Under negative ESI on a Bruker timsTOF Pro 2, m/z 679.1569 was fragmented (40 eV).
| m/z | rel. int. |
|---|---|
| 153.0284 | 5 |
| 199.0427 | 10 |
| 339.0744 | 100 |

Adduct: [2M-H]-
Formula: C11H15F3N4O3S
Rdbe: 5
Smiles: O=C(CSc1n[nH]c(=O)n1CC1CCCO1)NCC(F)(F)F
